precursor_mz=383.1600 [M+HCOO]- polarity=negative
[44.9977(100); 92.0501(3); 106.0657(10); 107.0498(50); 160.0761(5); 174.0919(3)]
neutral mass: 338.1630
formula: C20H22N2O3
smiles: Cc1ccccc1OCC(=O)NCC1CC(=O)N(c2ccccc2)C1
instrument: Orbitrap ID-X
collision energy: NCE 60
